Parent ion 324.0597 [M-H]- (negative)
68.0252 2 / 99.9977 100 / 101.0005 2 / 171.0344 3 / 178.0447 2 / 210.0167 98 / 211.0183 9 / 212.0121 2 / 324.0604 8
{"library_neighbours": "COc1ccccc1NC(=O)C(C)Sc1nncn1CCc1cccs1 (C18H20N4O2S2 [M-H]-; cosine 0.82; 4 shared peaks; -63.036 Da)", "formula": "C12H15N5O2S2", "name": "[3-({4-[2-(thiophen-2-yl)ethyl]-4H-1,2,4-triazol-3-yl}sulfanyl)propanoyl]urea", "smiles": "NC(=O)NC(=O)CCSc1nncn1CCc1cccs1", "instrument": "Bruker timsTOF Pro 2", "collision_energy": "stepped 20/40/60 eV", "ccs": "168.2"}
